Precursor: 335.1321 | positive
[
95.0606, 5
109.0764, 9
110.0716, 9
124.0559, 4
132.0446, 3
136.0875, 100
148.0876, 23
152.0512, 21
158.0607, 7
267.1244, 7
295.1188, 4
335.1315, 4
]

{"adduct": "[M+H]+", "candidate_formulas": "C16H16F2N4O2 (+2.1 ppm), C10H18N6O7 (+3.4 ppm), C8H24Cl2N8S (+7.9 ppm); 67 CHNOPSFCl formulas within 10 ppm", "formula": "C16H16F2N4O2", "precursor_ion": "C16H17F2N4O2+", "smiles": "Cc1nccc(NC2CCN(c3ccccc3OC(F)F)C2=O)n1", "instrument": "Bruker timsTOF Pro 2", "collision_energy": "40 eV", "ccs": "175.6"}
